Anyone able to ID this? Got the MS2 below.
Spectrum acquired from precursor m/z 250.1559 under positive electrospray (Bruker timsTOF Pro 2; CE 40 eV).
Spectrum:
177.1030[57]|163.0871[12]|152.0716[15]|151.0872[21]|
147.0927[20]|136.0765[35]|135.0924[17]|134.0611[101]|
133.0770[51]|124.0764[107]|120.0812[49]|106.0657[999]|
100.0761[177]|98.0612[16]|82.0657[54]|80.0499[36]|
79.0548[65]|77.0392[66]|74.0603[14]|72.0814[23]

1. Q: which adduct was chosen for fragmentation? [M+H]+
2. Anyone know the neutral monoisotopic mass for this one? 249.1477
3. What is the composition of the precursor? C13H20N3O2+
4. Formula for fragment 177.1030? C10H13N2O+
5. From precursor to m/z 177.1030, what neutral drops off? C3H7NO
6. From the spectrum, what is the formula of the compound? C13H19N3O2
7. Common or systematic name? 4-ethyl-N-[(morpholin-2-yl)methyl]pyridine-2-carboxamide
8. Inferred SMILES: CCc1ccnc(C(=O)NCC2CNCCO2)c1
